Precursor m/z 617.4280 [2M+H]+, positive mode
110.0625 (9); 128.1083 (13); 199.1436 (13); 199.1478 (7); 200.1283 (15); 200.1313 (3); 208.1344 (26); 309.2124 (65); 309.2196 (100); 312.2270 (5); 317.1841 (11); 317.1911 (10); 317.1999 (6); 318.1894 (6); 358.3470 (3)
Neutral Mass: 308.2100
Formula: C17H28N2O3
Rdbe: 5
Smiles: C1CCCCC1C(=O)N1CC(C(=O)N2CCC(CCO)C2)C1
Instrument: Bruker timsTOF Pro 2
Collision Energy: 40 eV
